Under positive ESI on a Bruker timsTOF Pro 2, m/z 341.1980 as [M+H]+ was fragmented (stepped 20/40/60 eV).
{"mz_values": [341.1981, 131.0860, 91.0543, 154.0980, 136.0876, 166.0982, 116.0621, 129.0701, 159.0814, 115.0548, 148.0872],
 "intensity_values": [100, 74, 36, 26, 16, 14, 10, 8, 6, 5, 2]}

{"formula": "C19H24N4O2", "groups": "amide, benzene ring", "smiles": "Cc1nnc(C2OCCC2CNC(=O)C2(c3ccccc3C)CC2)[nH]1"}
